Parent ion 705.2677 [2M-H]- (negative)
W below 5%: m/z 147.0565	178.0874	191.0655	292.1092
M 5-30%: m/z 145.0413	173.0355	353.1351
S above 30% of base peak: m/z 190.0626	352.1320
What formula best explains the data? C19H19N3O4
What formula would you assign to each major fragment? 352.1320 C19H18N3O4-, 190.0626 C9H8N3O2-, 173.0355 C9H5N2O2-
Can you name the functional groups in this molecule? carboxylic acid; amide; benzene ring; imidazole
Canonical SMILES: Cc1ccccc1C(CC(=O)O)NC(=O)Cn1c(=O)[nH]c2ccccc21
Any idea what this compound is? 3-(2-methylphenyl)-3-[2-(2-oxo-2,3-dihydro-1H-1,3-benzodiazol-1-yl)acetamido]propanoic acid
Instrument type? Bruker timsTOF Pro 2
CE: stepped 20/40/60 eV
CCS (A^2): 250.6
